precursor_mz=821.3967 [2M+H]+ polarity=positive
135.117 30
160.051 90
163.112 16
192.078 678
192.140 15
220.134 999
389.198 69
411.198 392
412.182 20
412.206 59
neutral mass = 410.1954
formula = C22H26N4O4
smiles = COC(=O)c1n[nH]c2ccc(NC(=O)CNC(=O)C34CC5CC(CC(C5)C3)C4)cc12
name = methyl 5-{2-[(adamantan-1-yl)formamido]acetamido}-1H-indazole-3-carboxylate
instrument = Bruker timsTOF Pro 2
collision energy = 40 eV
ccs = 283.9
